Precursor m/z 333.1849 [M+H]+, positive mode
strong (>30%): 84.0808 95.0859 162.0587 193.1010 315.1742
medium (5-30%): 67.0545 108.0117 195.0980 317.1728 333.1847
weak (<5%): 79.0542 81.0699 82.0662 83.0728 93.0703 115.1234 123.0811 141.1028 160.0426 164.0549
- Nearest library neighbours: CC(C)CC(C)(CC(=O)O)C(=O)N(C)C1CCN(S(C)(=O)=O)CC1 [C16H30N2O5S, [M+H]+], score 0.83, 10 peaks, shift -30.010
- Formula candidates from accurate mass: C15H28N2O4S (+1.9 ppm), C18H24F4O (+3.9 ppm), C12H26F2N2O6 (+5.2 ppm), C15H29ClN4S (-7.6 ppm), C8H20F4N10 (-9.7 ppm); 33 CHNOPSFCl formulas within 10 ppm
- Predicted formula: C15H28N2O4S
- Fragmentation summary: 315.1742 C15H27N2O3S+; 162.0587 C6H12NO2S+; 108.0117 C2H6NO2S+; 95.0859 C7H11+; 84.0808 C5H10N+
- What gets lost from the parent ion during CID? H2O (water) to 315.1742
- Substructure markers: 84.0808 = tetrahydropyridinium (piperidine type)
- Anyone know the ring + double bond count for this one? 3
- Resolved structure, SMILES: CN(C(=O)CC1(O)CCCCC1)C1CCN(S(C)(=O)=O)CC1
- Instrument: Bruker timsTOF Pro 2
- Energy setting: stepped 20/40/60 eV
- CCS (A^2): 182.3
